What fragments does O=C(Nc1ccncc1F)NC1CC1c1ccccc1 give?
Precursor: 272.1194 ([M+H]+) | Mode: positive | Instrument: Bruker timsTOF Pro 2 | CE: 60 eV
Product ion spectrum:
<5%: [91.055 115.055 139.031]
5-30%: [86.041 93.046 96.025]
>30%: [113.052]
